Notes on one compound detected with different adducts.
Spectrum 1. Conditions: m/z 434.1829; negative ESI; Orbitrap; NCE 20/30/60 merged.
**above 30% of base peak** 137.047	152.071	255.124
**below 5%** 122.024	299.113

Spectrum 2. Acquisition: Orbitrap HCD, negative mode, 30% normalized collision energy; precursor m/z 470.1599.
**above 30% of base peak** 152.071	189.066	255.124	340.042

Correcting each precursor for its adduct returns 435.1902 from 434.1829 as [M-H]-, 435.1905 from 470.1599 as [M+Cl]-.
FORMULA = C23H25N5O4
FRAGMENTS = from the [M-H]- precursor, 255.124 C14H15N4O-
SMILES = COc1cc(NC(=O)Nc2cccc(-c3ccc(N4CCOCC4)nn3)c2)cc(OC)c1
NAME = 3-(3,5-DIMETHOXYPHENYL)-1-{3-[6-(MORPHOLIN-4-YL)PYRIDAZIN-3-YL]PHENYL}UREA
